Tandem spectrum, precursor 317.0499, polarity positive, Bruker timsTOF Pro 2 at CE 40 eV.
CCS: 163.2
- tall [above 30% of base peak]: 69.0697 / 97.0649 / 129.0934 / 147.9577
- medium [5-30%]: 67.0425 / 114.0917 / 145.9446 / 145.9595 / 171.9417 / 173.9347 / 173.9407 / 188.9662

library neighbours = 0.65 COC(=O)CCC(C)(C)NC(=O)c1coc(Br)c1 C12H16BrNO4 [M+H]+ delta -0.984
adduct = [M+H]+
formula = C12H17BrN2O3
fragments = 188.9662 C5H6BrN2O+, 97.0649 C6H9O+, 69.0697 C5H9+
smiles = [nH]1cc(Br)cc1C(=O)NC(C)(C)CCC(=O)OC
